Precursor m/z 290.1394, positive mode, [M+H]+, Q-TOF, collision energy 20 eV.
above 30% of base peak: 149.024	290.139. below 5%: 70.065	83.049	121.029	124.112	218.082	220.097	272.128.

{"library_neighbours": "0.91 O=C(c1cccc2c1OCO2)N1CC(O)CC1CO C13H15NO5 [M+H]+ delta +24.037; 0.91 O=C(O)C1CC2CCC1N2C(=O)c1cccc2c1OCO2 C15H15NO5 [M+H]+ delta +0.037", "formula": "C16H19NO4", "fragments": "220.097 C12H14NO3+, 149.024 C8H5O3+, 83.049 C5H7O+", "rdbe": "8", "smiles": "O=C(O)c1cccc(C(=O)N(CC2CCOC2)C2CC2)c1"}
